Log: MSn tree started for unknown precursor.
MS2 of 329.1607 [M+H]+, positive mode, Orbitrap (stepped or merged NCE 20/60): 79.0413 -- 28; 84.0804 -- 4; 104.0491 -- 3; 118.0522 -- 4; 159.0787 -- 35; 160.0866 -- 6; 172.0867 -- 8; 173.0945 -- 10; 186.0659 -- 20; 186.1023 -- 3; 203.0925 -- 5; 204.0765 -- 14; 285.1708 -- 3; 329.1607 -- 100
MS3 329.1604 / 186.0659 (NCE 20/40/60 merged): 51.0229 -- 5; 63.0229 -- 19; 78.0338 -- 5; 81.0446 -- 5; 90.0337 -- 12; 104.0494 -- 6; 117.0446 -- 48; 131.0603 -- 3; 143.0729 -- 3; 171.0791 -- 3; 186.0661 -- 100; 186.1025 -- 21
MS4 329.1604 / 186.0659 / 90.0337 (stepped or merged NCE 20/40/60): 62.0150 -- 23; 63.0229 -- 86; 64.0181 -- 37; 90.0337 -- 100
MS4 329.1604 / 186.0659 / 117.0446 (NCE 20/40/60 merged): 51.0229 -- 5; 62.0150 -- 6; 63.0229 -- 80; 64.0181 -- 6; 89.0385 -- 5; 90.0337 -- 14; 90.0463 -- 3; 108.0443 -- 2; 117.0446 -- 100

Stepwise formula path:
C17H21N4O3+, minus C7H13NO2 gives C10H8N3O+, minus C4H4N2O gives C6H4N+
- Formula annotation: C17H20N4O3
- Propose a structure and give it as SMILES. c1c(-c2ccncc2)nn(C)c1C(=O)N1CCCCC1CC(=O)O
